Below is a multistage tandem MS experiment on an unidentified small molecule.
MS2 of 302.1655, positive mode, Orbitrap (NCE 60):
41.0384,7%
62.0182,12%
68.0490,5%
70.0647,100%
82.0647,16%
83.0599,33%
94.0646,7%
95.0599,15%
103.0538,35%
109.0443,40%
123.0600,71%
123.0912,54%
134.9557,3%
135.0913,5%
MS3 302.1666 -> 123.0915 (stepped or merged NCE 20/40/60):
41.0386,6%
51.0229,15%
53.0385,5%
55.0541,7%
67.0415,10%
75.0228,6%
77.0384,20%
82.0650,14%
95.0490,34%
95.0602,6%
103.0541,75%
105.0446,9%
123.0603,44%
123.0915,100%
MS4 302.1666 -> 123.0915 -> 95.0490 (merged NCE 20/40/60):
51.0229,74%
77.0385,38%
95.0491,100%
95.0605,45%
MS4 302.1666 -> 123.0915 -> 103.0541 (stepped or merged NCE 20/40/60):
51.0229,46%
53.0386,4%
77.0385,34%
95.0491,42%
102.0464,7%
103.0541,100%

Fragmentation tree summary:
C17H21FN3O+ -(C10H10FNO)-> C7H11N2+
Q: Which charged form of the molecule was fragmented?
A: [M+H]+
Q: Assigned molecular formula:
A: C17H20FN3O
Q: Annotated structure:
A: Cc1nccn1CC1CN(C(=O)CCc2ccccc2F)C1
